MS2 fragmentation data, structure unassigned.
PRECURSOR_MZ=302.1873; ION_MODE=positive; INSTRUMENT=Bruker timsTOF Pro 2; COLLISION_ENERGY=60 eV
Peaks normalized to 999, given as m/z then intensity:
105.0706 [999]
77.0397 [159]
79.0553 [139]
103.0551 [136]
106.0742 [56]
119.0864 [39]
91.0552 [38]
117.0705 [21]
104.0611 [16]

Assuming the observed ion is [M+H]+, M is 302.1873 - 1.0073 = 301.1800 Da.
16 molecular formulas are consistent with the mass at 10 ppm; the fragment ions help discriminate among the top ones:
C10H23N9S +1.0 ppm, 96%
C17H23N3O2 +3.3 ppm, 99%
C12H21F2N7 -8.7 ppm, 96%
Fragments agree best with C17H23N3O2, which has 8 rings plus double bonds and a +3.3 ppm error.
Can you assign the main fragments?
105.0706 C8H9+, loss of C9H15N3O2
103.0551 C8H7+, loss of C9H17N3O2
91.0552 C7H7+, loss of C10H17N3O2; benzyl/tropylium
79.0553 C6H7+, loss of C11H17N3O2
77.0397 C6H5+, loss of C11H19N3O2; phenyl
Note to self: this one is Cc1cc(CNC(=O)NC(c2ccccc2C)C(C)C)on1, C17H23N3O2.
